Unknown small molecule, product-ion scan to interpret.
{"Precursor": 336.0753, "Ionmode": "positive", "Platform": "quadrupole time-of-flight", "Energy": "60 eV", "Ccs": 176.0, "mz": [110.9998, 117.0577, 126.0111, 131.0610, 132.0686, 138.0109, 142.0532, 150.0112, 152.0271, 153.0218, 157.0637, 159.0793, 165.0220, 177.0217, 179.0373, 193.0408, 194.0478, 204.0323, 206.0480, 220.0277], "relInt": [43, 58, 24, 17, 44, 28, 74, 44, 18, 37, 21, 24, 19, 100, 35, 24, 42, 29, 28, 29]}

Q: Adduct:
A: [M+H]+
Q: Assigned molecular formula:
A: C15H14ClN3O4
Q: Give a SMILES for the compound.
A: O=C(O)C1CCC(C(=O)Nc2ccn(-c3ccc(Cl)cc3)n2)O1
